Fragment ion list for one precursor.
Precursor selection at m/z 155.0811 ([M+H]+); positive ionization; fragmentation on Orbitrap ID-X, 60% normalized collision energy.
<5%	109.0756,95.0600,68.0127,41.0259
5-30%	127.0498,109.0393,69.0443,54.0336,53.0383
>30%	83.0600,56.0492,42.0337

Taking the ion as [M+H]+, the neutral mass is 155.0811 - 1.0073 = 154.0738 Da.
Within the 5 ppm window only C7H10N2O2 is returned (error -2.6 ppm, RDBE 4).
Peak-by-peak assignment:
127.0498 C5H7N2O2+, loss of ethylene (C2H4)
109.0756 C6H9N2+, loss of formic acid (or H2O + CO) (CH2O2)
109.0393 C5H5N2O+, loss of C2H6O
95.0600 C5H7N2+, loss of C2H4O2
83.0600 C4H7N2+, loss of C3H4O2
69.0443 C3H5N2+, loss of C4H6O2
Putative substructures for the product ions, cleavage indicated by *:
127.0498 *n1ncc(C(=O)O)c1C
109.0756 *c1cnn(CC)c1C
109.0393 *C(=O)c1cnn(*)c1C
83.0600 *c1cnn(*)c1C
What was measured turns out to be CCn1ncc(C(=O)O)c1C, i.e. C7H10N2O2.
